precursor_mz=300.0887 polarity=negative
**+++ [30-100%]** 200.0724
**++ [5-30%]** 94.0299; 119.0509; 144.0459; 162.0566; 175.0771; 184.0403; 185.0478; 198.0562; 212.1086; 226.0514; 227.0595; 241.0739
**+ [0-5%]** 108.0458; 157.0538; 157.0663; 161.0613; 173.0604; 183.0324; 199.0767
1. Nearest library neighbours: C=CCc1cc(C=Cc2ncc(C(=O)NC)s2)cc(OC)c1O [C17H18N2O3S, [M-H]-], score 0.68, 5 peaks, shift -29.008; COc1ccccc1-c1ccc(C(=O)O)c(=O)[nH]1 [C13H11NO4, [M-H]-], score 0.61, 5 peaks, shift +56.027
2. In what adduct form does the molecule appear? [M-H]-
3. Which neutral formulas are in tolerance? C9H15N7O3S (+0.9 ppm), C7H17F2N7S2 (+1.6 ppm), C16H15NO5 (+3.2 ppm), C16H16ClN3O (-7.4 ppm), C10H24NO3PS2 (+8.2 ppm); 37 CHNOPSFCl formulas within 10 ppm
4. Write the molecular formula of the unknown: C16H15NO5
5. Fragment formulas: 226.0514 C13H8NO3-, 200.0724 C12H10NO2-, 198.0562 C12H8NO2-, 144.0459 C9H6NO-, 119.0509 C8H7O-
6. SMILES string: Cc1oc(CNC(=O)c2ccc3c(c2)CCO3)cc1C(=O)O
7. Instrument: Bruker timsTOF Pro 2
8. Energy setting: 40 eV
9. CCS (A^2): 184.7
